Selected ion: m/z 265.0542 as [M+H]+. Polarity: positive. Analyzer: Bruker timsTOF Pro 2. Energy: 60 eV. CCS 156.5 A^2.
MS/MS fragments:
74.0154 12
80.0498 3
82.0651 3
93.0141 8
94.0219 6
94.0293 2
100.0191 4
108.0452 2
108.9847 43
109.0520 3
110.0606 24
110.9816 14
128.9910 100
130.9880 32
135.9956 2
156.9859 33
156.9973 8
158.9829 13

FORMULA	C13H10ClFN2O
GROUPS	amide, benzene ring, pyridine, aryl fluoride, aryl chloride
SMILES	Cc1cnccc1NC(=O)c1ccc(Cl)cc1F
